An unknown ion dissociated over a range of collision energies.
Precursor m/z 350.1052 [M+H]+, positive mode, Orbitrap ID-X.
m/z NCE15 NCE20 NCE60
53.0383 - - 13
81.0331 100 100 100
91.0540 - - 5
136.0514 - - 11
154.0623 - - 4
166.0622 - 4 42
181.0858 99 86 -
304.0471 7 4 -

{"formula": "C17H19NO5S", "smiles": "COc1cc(C2SCC(=O)N2Cc2ccco2)cc(OC)c1OC"}
